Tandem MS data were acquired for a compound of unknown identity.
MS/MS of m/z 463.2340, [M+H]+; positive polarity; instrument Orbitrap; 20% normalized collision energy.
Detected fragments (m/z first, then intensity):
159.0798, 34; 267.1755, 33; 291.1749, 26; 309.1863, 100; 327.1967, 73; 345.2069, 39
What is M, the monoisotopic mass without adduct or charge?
462.2254
Formula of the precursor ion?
C25H35O8+
Give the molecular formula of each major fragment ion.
345.2069 C21H29O4+; 327.1967 C21H27O3+; 309.1863 C21H25O2+; 291.1749 C21H23O+; 267.1755 C19H23O+
How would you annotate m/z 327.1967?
C21H27O3+
Precursor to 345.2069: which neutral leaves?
C4H6O4
What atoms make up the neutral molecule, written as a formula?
C25H34O8
What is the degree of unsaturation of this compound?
9
Which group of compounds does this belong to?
Steroids and steroid derivatives / Pregnane steroids
Please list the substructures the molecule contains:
carboxylic acid, ester, ketone, alcohol, steroid-type tetracycle
Identify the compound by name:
hydrocortisone hemisuccinate
Please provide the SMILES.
OC1CC2(C)C(CCC2(O)C(=O)COC(=O)CCC(=O)O)C2CCC3=CC(=O)CCC3(C)C12
